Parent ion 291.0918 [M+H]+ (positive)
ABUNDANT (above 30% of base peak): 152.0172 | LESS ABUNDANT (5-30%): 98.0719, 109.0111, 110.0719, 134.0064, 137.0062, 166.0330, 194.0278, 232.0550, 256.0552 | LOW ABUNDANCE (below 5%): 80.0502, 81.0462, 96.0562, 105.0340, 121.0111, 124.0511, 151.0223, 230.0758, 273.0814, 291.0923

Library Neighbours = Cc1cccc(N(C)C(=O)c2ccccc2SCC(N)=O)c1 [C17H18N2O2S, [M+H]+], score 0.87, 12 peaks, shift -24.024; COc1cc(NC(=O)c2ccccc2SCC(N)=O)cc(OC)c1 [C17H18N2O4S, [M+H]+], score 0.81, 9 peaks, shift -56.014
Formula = C13H14N4O2S
Name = 2-[(carbamoylmethyl)sulfanyl]-N-(1-methyl-1H-pyrazol-3-yl)benzamide
Smiles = c1(SCC(N)=O)ccccc1C(=O)Nc1ccn(C)n1
Instrument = Bruker timsTOF Pro 2
Collision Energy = 20/40/60 eV combined
Ccs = 162.5
